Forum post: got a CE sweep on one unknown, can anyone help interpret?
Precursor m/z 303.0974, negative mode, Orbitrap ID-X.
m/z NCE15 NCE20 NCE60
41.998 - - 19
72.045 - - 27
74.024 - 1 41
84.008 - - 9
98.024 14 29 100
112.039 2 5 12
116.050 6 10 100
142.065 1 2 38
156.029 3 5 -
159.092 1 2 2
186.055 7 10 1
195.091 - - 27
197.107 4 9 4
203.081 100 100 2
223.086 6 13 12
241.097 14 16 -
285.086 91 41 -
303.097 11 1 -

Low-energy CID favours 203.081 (C11H11N2O2-), whereas high-energy CID favours 116.050 (C8H6N-).
adduct: [M-H]-
fragments: 285.086 C15H13N2O4-; 241.097 C14H13N2O2-; 223.086 C14H11N2O-; 203.081 C11H11N2O2-; 195.091 C13H11N2-; 142.065 C10H8N-; 116.050 C8H6N-; 112.039 C5H6NO2-
formula: C15H16N2O5
class: Amino acids, peptides, and analogues
smiles: O=C(O)CCC(=O)NC(Cc1c[nH]c2ccccc12)C(=O)O
name: N-(3-carboxypropanoyl)tryptophan
reported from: Glycine max
